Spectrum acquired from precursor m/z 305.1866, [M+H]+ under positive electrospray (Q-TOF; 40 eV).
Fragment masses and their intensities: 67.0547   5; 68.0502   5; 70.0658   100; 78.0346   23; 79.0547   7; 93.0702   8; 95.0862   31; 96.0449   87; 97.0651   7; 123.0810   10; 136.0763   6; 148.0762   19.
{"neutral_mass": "304.1787", "precursor_ion": "C17H25N2O3+", "fragments": "148.0762 C9H10NO+, 123.0810 C8H11O+, 97.0651 C6H9O+, 96.0449 C5H6NO+, 95.0862 C7H11+, 93.0702 C7H9+, 78.0346 C5H4N+, 70.0658 C4H8N+", "diagnostic_ions": "70.0658 = pyrrolinium (proline/pyrrolidine immonium)", "formula": "C17H24N2O3", "rdbe": "7", "groups": "amide, pyridine, pyrrolidine", "smiles": "O=C(CCC1CCOCC1)N1CCC(Oc2ccccn2)C1"}
